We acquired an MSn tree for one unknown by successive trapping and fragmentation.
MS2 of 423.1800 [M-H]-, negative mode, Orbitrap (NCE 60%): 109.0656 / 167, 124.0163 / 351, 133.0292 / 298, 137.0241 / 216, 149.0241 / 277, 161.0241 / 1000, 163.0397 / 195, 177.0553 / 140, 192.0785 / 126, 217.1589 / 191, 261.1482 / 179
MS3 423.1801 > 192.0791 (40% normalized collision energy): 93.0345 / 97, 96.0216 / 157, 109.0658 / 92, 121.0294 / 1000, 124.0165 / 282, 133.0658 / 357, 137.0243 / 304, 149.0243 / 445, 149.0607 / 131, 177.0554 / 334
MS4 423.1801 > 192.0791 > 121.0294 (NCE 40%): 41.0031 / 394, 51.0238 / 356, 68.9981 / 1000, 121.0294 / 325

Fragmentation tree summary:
C25H27O6- -(C14H15O3)-> C11H12O3- -(C4H7O)-> C7H5O2-
formula: C25H28O6
class: Isoflavonoids / Isoflavans
np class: Shikimates and Phenylpropanoids; Isoflavonoids
smiles: CC(C)=CCc1c(O)c(CC=C(C)C)c2c(c1O)C(=O)C(c1ccc(O)cc1O)CO2
name: Orientanol E
main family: Fabaceae
